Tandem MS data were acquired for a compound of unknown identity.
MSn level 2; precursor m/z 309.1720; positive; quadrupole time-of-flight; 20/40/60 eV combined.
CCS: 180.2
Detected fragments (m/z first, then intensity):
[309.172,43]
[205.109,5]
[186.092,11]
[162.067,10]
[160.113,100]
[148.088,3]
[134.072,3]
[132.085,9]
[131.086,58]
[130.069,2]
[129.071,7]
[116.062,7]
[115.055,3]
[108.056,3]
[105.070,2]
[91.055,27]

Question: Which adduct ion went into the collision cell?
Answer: [M+H-H2O]+
Question: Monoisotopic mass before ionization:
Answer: 326.1743
Question: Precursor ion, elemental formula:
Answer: C18H21N4O+
Question: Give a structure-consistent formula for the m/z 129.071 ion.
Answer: C10H9+
Question: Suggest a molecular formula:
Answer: C18H22N4O2
Question: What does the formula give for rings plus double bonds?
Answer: 10
Question: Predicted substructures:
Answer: urea, benzene ring, indole
Question: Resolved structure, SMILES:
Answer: C(CCc1c[nH]c2ccccc12)NC(=O)NCc1c(C)noc1C
Question: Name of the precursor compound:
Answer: 3-[(3,5-dimethyl-1,2-oxazol-4-yl)methyl]-1-[3-(1H-indol-3-yl)propyl]urea
